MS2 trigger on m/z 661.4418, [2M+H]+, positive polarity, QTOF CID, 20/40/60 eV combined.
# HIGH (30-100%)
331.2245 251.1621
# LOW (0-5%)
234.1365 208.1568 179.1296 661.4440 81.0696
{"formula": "C17H26N6O", "fragments": "331.2245 C17H27N6O+, 251.1621 C11H19N6O+, 234.1365 C11H16N5O+, 208.1568 C10H18N5+, 179.1296 C9H15N4+", "smiles": "N1(C2CN(C(=O)NC3C=CCCC3)C2)CCn2c(CC)nnc2C1"}
